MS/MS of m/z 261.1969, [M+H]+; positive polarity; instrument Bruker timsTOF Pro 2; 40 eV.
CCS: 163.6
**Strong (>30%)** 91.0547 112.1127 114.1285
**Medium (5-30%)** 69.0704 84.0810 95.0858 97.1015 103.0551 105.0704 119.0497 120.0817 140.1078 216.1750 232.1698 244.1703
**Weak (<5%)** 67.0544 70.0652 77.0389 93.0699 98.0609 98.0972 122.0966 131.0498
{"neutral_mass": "260.1889", "precursor_ion": "C16H25N2O+", "fragments": "232.1698 C15H22NO+; 140.1078 C8H14NO+; 114.1285 C7H16N+; 112.1127 C7H14N+; 91.0547 C7H7+", "diagnostic_ions": "91.0547 = benzyl/tropylium", "formula": "C16H24N2O", "rdbe": "6", "groups": "amide, primary amine, benzene ring, long alkyl chain", "smiles": "NCC(C(=O)N1CCCCCCC1)c1ccccc1"}
